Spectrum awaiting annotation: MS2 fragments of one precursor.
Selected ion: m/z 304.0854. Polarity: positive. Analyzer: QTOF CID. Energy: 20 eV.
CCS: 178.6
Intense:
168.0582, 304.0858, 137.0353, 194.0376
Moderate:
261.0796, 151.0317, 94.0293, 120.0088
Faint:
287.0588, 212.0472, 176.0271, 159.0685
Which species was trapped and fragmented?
[M+H]+
Assigned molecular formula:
C15H14ClN3O2
Propose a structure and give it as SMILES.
c1(Cl)cccc2c1CCN(C(=O)c1cc(C(N)=O)c[nH]1)C2
